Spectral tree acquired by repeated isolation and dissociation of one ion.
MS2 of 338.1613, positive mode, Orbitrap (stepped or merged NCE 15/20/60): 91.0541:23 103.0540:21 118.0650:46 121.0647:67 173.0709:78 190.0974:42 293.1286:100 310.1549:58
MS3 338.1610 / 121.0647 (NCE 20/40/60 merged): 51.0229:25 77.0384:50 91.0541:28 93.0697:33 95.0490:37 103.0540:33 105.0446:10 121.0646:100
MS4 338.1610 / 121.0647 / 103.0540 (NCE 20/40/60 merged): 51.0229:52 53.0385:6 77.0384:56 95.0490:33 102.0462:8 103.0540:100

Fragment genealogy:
C18H20N5O2+, minus C10H11N5O gives C8H9O+, minus H2O gives C8H7+
- Fragmented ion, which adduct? [M+H]+
- Formula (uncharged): C18H19N5O2
- What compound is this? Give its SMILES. C(CNC(=O)c1ccc(C)c(C)c1-n1cnnn1)c1ccc(O)cc1
- Record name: EiM08-39695
